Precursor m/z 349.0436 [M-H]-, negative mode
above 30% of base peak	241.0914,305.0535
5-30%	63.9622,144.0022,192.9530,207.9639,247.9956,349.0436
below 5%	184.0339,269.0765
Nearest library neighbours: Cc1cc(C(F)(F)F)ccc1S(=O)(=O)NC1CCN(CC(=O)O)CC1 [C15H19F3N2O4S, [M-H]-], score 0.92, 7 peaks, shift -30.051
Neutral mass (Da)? 350.0503
Top-ranked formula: C13H16ClFN2O4S
Assign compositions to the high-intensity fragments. 305.0535 C12H15ClFN2O2S-, 269.0765 C12H14FN2O2S-, 247.9956 C9H8ClFNO2S-, 207.9639 C6H4ClFNO2S-, 192.9530 C6H3ClFO2S-, 63.9622 O2S-
Top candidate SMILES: C1CN(CC(=O)O)CCC1NS(=O)(=O)c1cc(F)cc(Cl)c1
Instrument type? Orbitrap ID-X
Which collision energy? 30% (normalized)
